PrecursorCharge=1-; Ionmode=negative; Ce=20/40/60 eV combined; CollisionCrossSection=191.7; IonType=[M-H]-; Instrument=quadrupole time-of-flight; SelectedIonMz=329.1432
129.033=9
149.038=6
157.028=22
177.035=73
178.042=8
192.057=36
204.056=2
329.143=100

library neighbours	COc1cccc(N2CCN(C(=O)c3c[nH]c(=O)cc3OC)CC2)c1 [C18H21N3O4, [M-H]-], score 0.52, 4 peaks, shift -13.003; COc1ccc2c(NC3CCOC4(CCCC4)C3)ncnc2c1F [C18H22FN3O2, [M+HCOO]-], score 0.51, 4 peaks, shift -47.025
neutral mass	330.1492
formula	C17H19FN4O2
fragments	178.042 C8H5FN3O-
smiles	COc1ccc2c(NC3CC(=O)N4CCCCC34)ncnc2c1F
name	1-[(8-fluoro-7-methoxyquinazolin-4-yl)amino]-octahydroindolizin-3-one
